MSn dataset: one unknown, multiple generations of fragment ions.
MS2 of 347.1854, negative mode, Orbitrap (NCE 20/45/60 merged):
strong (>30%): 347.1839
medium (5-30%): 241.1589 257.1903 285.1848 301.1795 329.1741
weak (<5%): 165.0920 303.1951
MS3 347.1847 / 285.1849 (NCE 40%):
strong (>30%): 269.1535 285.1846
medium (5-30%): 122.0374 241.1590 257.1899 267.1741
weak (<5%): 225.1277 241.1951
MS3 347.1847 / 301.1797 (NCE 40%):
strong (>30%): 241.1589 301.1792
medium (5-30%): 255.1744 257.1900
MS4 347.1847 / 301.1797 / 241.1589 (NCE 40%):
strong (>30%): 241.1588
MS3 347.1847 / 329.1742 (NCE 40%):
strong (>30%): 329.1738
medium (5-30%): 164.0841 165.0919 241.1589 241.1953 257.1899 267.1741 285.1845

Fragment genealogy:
C20H27O5-, minus CH2O3 gives C19H25O2-
C20H27O5-, minus CH2O2 gives C19H25O3-, minus C2H4O2 gives C17H21O-
C20H27O5-, minus H2O gives C20H25O4-
Adduct	[M-H]-
Formula	C20H28O5
Smiles	C=C1CC2(C(=O)O)CC1CCC2C1(C)CCCC2(C)C(=O)OC(O)C21
